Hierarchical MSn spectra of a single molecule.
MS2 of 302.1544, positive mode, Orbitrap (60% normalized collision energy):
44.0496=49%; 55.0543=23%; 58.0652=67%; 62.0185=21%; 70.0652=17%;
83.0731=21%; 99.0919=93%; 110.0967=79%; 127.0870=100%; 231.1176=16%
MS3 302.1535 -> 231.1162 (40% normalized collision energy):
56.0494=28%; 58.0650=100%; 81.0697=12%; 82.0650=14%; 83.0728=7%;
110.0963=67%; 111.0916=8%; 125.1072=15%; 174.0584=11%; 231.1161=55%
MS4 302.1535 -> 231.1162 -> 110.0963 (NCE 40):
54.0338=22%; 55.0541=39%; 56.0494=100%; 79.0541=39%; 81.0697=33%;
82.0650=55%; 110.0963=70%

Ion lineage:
C13H24N3O3S+ -(C3H5NO)-> C10H19N2O2S+ -(C3H7NO2S)-> C7H12N+
Adduct	[M+H]+
Formula	C13H23N3O3S
Smiles	CN1CCC(N2CCC(NS(=O)(=O)C3CC3)CC2)C1=O
